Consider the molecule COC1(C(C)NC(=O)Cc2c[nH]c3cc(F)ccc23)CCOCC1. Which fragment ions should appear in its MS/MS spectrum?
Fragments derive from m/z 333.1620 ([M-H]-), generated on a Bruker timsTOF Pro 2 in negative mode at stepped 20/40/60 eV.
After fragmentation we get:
HIGH [over 30%]: [333.1622 [C18H22FN2O3-]]
MID [5 to 30%]: [146.0427 [C9H5FN-], 148.0553 [C9H7FN-], 287.1151]
LOW [up to 5%]: [107.0502 [C7H7O-], 126.0350 [C9H4N-], 214.1073, 265.1466]
Ion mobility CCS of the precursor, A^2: 186.2
